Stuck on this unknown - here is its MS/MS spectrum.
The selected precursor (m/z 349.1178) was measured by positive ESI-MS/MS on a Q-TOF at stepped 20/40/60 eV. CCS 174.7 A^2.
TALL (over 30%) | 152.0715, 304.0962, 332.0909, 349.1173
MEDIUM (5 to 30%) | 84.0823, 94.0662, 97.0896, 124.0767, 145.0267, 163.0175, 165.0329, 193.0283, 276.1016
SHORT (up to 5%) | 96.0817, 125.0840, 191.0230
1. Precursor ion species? [M+H]+
2. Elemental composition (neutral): C15H16F4N2O3
3. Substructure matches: amide, benzene ring, piperidine, trifluoromethyl, aryl fluoride
4. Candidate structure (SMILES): NC(=O)C1CCCN(C(=O)COc2ccc(F)c(C(F)(F)F)c2)C1
